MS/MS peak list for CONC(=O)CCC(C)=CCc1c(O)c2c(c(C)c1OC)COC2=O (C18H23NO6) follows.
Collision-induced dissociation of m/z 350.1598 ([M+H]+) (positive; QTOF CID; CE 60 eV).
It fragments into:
strong (>30%): 91.054 [C7H7+] 103.055 [C8H7+] 117.034 [C8H5O+] 159.045 [C10H7O2+] 181.067 [C13H9O+]
medium (5-30%): 77.039 [C6H5+] 107.050 [C7H7O+] 115.054 [C9H7+] 131.051 [C9H7O+] 141.069 [C11H9+] 179.093 214.098 [C14H14O2+]
